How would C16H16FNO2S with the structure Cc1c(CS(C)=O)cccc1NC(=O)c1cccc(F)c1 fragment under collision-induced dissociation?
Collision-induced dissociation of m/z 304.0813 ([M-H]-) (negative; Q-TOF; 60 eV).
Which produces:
146.060 100
95.037 6
95.033 5
95.031 3
75.024 51
Ion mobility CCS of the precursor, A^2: 172.7
